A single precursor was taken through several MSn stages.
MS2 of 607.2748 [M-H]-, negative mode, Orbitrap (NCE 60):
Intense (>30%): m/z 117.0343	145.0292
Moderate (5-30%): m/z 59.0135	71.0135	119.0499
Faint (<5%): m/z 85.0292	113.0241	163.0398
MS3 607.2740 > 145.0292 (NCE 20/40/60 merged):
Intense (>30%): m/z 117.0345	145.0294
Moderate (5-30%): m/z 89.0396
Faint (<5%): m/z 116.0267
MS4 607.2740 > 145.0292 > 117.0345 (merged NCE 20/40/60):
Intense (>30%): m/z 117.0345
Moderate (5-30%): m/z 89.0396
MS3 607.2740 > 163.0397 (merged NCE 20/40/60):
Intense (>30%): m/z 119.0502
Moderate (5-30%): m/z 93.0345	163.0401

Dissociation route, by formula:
C31H43O12- -(C22H38O10)-> C9H5O2- -(CO)-> C8H5O-
C31H43O12- -(C22H36O9)-> C9H7O3-
Composition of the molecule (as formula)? C31H44O12
Q: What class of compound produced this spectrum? Terpene glycosides
Elucidated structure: CC(C)=CCCC(C)=CCOC1OC(CO)C(OC(=O)C=Cc2ccc(O)cc2)C(OC2OC(C)C(O)C(O)C2O)C1O
What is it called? ligurobustoside C
Usual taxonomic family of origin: Oleaceae
